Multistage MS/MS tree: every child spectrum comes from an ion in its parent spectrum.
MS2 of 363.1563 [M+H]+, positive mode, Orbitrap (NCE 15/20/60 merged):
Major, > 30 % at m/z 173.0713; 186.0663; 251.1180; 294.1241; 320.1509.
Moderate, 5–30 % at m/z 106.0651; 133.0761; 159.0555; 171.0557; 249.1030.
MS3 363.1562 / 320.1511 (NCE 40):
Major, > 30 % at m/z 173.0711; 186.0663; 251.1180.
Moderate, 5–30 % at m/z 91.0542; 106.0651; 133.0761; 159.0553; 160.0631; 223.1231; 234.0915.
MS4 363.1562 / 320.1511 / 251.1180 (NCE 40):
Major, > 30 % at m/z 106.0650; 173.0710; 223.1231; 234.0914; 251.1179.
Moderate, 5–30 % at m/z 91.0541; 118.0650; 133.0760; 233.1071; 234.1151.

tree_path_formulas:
C19H19N6O2+, minus CHNO gives C18H18N5O+, minus C2H3N3 gives C16H15N2O+
1. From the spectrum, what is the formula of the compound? C19H18N6O2
2. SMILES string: NC(=O)N1CCc2cc(NC(=O)c3ccccc3Cn3cncn3)ccc21
